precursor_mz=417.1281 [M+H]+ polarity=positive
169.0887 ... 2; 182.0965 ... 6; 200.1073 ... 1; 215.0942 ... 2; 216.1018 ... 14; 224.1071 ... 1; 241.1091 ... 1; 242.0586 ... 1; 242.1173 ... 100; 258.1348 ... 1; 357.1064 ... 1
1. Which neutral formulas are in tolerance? C21H21FN2O4S (+0.5 ppm), C10H23F3N4O8S (+4.7 ppm), C9H22ClF4N8O2P (-4.7 ppm), C21H24N2O3S2 (-4.8 ppm), C16H24N4O5S2 (+4.8 ppm); 111 CHNOPSFCl formulas within 5 ppm
2. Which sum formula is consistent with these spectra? C21H21FN2O4S
3. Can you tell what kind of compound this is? Carbazoles
4. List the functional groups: carboxylic acid; sulfonamide; benzene ring; indole; aryl fluoride
5. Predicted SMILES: O=C(O)CCn1c2c(c3ccccc31)CC(NS(=O)(=O)c1ccc(F)cc1)CC2
6. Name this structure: Ramatroban
7. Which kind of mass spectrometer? Orbitrap ID-X
8. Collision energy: NCE 30
